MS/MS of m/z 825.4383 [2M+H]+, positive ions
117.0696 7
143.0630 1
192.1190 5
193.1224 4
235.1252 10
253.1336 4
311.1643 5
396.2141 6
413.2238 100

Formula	C24H29FN2O3
Name	4-[(4-fluorophenyl)methyl]-4-hydroxy-N-(2-phenyloxan-4-yl)piperidine-1-carboxamide
Smiles	O=C(NC1CCOC(c2ccccc2)C1)N1CCC(O)(Cc2ccc(F)cc2)CC1
Instrument	Bruker timsTOF Pro 2
Collision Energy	20/40/60 eV combined
Ccs	276.9
